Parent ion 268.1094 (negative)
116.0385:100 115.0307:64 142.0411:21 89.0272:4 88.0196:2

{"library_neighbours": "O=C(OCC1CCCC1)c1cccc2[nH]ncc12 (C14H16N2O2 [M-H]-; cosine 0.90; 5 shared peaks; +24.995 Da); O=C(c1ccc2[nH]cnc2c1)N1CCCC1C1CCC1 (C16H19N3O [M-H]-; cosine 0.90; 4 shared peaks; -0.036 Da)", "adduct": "[M-H]-", "neutral_mass": "269.1164", "formula": "C15H15N3O2", "smiles": "C(=O)(NC(C)c1ccc(C)o1)c1ccc2[nH]cnc2c1", "instrument": "Bruker timsTOF Pro 2", "collision_energy": "60 eV", "ccs": "172.1"}
